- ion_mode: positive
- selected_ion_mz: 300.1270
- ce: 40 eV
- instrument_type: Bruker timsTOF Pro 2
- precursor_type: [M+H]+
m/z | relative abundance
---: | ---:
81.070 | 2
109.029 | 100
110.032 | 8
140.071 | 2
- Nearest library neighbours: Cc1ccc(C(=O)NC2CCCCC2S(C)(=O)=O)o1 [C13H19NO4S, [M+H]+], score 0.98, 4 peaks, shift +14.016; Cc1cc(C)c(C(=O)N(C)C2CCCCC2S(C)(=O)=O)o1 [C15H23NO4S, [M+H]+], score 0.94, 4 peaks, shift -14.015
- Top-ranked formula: C14H21NO4S
- Annotation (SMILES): o1c(C)ccc1C(=O)N(C)C1CCCCC1S(C)(=O)=O
